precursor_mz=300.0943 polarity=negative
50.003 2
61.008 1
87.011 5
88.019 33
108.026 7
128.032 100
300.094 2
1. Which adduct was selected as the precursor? [M-H]-
2. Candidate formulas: C11H13F6N3 (+0.7 ppm), C12H22Cl2FNO2 (+1.4 ppm), C9H10F3N9 (+1.5 ppm), C10H15N5O6 (-2.2 ppm), C16H13F2N3O (-3.6 ppm); 18 CHNOPSFCl formulas within 5 ppm
3. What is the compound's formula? C16H13F2N3O
4. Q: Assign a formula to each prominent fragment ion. 128.032 C6H4F2N-; 108.026 C6H3FN-; 88.019 C6H2N-; 87.011 C6HN-
5. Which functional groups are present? urea; benzene ring; indole; aryl fluoride
6. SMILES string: Cn1cc(NC(=O)Nc2ccc(F)c(F)c2)c2ccccc21
7. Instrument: Orbitrap ID-X, MSn scans merged into one pseudo-MS2
8. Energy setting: NCE 15/20/40/60 merged
